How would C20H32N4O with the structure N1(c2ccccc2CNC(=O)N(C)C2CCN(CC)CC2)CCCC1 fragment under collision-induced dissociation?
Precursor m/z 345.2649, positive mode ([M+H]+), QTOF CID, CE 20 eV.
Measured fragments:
143.155; 11.0
160.113; 16.0
198.161; 4.4
203.119; 100.0
345.266; 15.3
CCS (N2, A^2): 188.3
